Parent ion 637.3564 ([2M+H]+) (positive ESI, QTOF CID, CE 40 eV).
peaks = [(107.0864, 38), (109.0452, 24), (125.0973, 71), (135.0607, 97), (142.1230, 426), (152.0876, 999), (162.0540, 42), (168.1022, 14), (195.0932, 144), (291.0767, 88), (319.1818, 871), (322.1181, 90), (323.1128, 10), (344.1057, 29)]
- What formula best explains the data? C18H23FN2O2
- Which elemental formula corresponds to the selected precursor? C36H47F2N4O4+
- Assign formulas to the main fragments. 319.1818 C18H24FN2O2+; 195.0932 C10H12FN2O+; 142.1230 C8H16NO+
- What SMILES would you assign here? O=C(NC1CC1c1cccc(F)c1)NC1CCCC2OCCC12
